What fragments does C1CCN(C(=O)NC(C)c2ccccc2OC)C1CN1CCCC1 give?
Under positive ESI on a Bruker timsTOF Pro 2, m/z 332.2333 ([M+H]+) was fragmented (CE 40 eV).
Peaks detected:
strong (>30%): 84.081 [C5H10N+] 127.087 [C6H11N2O+] 135.081 [C9H11O+]
medium (5-30%): 72.081 [C4H10N+] 105.070 [C8H9+] 155.155 [C9H19N2+] 181.134 [C10H17N2O+]
weak (<5%): 79.054 [C6H7+]
